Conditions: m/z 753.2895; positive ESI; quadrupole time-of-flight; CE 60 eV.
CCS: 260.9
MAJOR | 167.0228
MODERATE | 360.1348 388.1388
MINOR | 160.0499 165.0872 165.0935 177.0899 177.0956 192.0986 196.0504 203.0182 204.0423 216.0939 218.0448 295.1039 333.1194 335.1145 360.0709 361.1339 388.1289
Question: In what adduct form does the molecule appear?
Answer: [2M+Na]+
Question: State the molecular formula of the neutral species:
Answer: C19H19N5O3
Question: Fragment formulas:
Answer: 388.1388 C19H19N5NaO3+, 177.0899 C11H13O2+
Question: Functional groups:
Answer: amide, methoxy, benzene ring
Question: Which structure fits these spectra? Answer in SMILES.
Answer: n1nncn1-c1ccccc1C(=O)N1CCc2cc(OC)c(OC)cc2C1
Question: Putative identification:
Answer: 6,7-dimethoxy-2-[2-(1H-1,2,3,4-tetrazol-1-yl)benzoyl]-1,2,3,4-tetrahydroisoquinoline
